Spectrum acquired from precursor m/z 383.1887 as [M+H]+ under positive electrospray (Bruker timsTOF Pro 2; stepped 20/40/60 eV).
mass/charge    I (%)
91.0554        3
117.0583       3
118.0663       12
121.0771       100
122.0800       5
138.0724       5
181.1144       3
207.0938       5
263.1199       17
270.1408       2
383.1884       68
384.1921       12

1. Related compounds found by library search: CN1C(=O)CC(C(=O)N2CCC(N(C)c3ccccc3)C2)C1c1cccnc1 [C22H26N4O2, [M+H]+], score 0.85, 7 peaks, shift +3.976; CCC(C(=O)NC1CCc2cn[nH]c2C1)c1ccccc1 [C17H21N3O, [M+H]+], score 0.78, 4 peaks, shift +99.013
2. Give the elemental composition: C21H23FN4O2
3. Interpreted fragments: 263.1199 C14H16FN2O2+, 207.0938 C11H12FN2O+, 138.0724 C8H9FN+
4. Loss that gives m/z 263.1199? C7H8N2
5. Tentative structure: CN1C(=O)CC(C(=O)N2CCN(c3ccccc3F)CC2)C1c1cccnc1
